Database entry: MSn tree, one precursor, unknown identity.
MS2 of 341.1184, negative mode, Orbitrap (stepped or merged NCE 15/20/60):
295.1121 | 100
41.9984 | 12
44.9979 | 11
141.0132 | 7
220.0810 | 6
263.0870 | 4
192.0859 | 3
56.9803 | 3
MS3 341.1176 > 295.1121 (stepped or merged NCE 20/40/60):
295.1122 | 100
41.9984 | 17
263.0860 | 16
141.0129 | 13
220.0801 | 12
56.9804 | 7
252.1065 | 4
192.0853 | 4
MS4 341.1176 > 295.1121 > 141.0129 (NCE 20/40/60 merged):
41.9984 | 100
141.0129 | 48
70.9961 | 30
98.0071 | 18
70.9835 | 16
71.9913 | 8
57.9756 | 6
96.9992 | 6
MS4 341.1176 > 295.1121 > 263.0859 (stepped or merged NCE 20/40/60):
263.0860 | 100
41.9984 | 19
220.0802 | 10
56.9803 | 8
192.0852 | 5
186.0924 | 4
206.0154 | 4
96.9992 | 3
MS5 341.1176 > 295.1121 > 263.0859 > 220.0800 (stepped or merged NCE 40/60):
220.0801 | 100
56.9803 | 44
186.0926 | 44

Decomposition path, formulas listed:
C15H21N2O5S- -(CH2O2)-> C14H19N2O3S- -(C9H14O2)-> C5H5N2OS-
C15H21N2O5S- -(CH2O2)-> C14H19N2O3S- -(CH4O)-> C13H15N2O2S- -(CHNO)-> C12H14NOS-
1. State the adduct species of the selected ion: [M+HCOO]-
2. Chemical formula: C14H20N2O3S
3. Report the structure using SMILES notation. COC1(C(=O)Nc2csc(C(N)=O)c2)CCCCCC1
